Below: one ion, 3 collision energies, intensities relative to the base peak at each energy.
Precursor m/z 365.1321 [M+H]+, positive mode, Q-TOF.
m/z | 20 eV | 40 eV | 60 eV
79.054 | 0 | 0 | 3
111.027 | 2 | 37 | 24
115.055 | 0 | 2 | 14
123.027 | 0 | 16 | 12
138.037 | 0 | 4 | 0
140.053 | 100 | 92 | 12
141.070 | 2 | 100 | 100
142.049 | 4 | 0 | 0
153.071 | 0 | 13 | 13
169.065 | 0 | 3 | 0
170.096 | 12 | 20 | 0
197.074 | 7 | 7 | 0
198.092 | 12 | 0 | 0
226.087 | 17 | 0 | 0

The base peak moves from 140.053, C7H10NS+, at the lowest energy to 141.070, C11H9+, at the highest.
Assigned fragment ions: 226.087 C14H12NO2+, 198.092 C13H12NO+, 170.096 C12H12N+, 153.071 C12H9+, 141.070 C11H9+, 140.053 C7H10NS+, 123.027 C7H7S+, 111.027 C6H7S+. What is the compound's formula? C21H20N2O2S. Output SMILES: O=C(Cc1cccc2ccccc12)NCC(=O)N1CCc2sccc2C1.
